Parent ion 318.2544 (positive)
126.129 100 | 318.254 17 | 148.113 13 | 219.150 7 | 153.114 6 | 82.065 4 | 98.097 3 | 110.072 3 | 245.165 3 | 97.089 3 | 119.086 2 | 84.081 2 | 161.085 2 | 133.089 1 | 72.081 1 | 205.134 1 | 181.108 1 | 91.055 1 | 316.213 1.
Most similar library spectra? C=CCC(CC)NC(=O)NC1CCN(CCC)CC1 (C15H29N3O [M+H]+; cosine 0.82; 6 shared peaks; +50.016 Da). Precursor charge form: [M+H]+. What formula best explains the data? C19H31N3O. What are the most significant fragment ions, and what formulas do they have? 219.150 C13H19N2O+; 148.113 C10H14N+; 126.129 C8H16N+; 98.097 C6H12N+; 82.065 C5H8N+. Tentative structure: N(CC)(CC)C(=O)c1ccc(NCC2CCN(CC)CC2)cc1. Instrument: Bruker timsTOF Pro 2. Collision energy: stepped 20/40/60 eV. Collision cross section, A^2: 183.8.
